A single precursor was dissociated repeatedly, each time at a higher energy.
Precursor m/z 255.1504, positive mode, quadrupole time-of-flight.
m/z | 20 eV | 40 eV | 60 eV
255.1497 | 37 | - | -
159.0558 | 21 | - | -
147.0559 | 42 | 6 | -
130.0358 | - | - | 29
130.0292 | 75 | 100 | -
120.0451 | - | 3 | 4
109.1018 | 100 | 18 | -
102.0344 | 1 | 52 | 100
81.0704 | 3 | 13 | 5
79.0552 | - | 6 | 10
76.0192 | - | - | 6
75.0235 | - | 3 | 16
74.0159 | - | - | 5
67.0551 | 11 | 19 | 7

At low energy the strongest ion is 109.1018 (C8H13+), but at high energy 102.0344 (C7H4N+) outgrows it.
{"adduct": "[M+H-H2O]+", "fragments": "159.0558 C9H7N2O+, 147.0559 C8H7N2O+, 130.0292 C8H4NO+, 109.1018 C8H13+, 102.0344 C7H4N+, 81.0704 C6H9+, 79.0552 C6H7+, 75.0235 C6H3+", "formula": "C16H20N2O2", "smiles": "N#Cc1cccc(C(=O)NCC2(O)CCCCCC2)c1"}
